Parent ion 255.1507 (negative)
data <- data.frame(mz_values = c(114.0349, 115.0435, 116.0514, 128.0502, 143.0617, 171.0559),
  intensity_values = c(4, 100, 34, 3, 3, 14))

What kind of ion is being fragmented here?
[M-H]-
State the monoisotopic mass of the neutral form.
256.1576
Give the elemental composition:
C16H20N2O
Degree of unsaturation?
8
Best-matching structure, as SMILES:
O=C(NCC(C)(C)C1CC1)c1cccc2[nH]ccc12
Instrument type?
Bruker timsTOF Pro 2
Which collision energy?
60 eV
Collision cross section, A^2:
166.5
